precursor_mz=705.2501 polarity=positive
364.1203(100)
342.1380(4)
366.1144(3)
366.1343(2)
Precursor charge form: [2M+Na]+. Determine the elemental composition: C16H23NO5S. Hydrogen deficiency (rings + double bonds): 6. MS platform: Bruker timsTOF Pro 2. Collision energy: 20 eV. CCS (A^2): 264.9.
